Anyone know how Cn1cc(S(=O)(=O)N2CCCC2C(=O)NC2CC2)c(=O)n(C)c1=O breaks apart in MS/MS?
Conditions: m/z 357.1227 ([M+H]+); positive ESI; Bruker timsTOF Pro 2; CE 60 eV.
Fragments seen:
strong (>30%): 68.0495 [C4H6N+] 69.0569 [C4H7N+] 127.0505 [C5H7N2O2+] 203.0117 [C6H7N2O4S+]
medium (5-30%): 70.0649 [C4H8N+] 84.0443 [C4H6NO+] 110.0595 [C6H8NO+] 145.9911
